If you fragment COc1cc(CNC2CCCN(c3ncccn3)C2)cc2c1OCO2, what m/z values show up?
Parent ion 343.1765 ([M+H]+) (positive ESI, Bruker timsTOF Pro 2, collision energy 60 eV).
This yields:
63.023	31 (C5H3+)
64.031	30 (C5H4+)
77.039	586 (C6H5+)
79.054	157 (C6H7+)
92.026	169 (C4H2N3+)
94.041	79 (C4H4N3+)
107.049	22 (C7H7O+)
108.056	37 (C5H6N3+)
109.064	27 (C7H9O+)
120.021	316
122.036	128
134.071	72 (C7H8N3+)
135.044	74 (C8H7O2+)
150.032	57
162.103	25 (C9H12N3+)
165.055	999 (C9H9O3+)
CCS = 179.9
